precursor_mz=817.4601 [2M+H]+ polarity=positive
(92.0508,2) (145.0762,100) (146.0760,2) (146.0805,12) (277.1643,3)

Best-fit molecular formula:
C22H28N6O2
Product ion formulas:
145.0762 C9H9N2+
Write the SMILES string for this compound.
Cc1ccc2ncc(CN3CCCC(n4ncc(N5CCC(O)C5)cc4=O)C3)n2c1
Instrument:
Bruker timsTOF Pro 2
Collision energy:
60 eV
CCS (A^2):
277.3
